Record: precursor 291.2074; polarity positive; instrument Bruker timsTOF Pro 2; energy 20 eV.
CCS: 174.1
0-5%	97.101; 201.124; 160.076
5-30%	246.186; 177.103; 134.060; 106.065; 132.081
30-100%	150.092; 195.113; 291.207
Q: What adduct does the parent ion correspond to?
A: [M+H]+
Q: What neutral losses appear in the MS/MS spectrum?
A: CH3NO (formamide (or NH3 + CO)) to 246.186
Q: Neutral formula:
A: C17H26N2O2
Q: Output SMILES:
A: NC(=O)C(NCCOC1CCCCCC1)c1ccccc1
